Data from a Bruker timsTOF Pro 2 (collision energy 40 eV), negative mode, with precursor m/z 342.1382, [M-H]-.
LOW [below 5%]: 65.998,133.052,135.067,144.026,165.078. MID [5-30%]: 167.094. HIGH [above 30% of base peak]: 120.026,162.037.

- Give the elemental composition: C17H18FN5O2
- Tentative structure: COC1CN(Cc2ncc(-c3cccc(F)c3)o2)CC1c1c[nH]nn1
